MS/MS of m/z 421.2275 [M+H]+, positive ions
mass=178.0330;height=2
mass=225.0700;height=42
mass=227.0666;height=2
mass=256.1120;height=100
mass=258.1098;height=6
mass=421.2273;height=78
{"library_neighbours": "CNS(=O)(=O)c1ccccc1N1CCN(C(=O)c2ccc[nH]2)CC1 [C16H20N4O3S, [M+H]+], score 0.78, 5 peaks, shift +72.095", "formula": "C21H32N4O3S", "smiles": "CNS(=O)(=O)c1ccccc1N1CCN(C(=O)NCCC2CC3CCC2C3)CC1", "instrument": "Bruker timsTOF Pro 2", "collision_energy": "20 eV", "ccs": "206.7"}
